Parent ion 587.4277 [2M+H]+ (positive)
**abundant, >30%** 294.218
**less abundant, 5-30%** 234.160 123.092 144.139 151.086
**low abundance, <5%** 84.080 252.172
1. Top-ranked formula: C16H27N3O2
2. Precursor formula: C32H55N6O4+
3. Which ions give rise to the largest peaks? 294.218 C16H28N3O2+; 234.160 C13H20N3O+; 151.086 C8H11N2O+; 144.139 C8H18NO+; 123.092 C7H11N2+; 84.080 C5H10N+
4. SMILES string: Cc1n[nH]c(C)c1C(C)C(=O)N1CCC(OC(C)C)CC1
5. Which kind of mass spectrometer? Bruker timsTOF Pro 2
6. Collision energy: 40 eV
7. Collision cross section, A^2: 254.7
